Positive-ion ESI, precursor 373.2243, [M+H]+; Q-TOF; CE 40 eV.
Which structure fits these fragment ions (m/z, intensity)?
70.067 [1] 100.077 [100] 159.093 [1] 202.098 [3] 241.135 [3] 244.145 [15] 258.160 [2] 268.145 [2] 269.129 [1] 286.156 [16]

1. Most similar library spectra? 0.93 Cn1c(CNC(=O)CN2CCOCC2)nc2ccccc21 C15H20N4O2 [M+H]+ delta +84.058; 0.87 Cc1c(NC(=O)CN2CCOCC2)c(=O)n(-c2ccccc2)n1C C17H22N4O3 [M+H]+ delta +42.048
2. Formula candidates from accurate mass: C15H31F3N4OS (-0.1 ppm), C19H36Cl2F2 (+2.2 ppm), C20H28N4O3 (+2.4 ppm), C16H32F3N2O2P (+4.5 ppm), C16H34ClFN2O4 (-5.6 ppm); 49 CHNOPSFCl formulas within 10 ppm
3. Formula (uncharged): C20H28N4O3
4. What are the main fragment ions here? 286.156 C16H20N3O2+; 244.145 C14H18N3O+; 100.077 C5H10NO+
5. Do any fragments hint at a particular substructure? 100.077 = methylene-morpholinium
6. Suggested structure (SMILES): N#Cc1c2c(n(CC3CCCO3)c1NC(=O)CN1CCOCC1)CCCC2
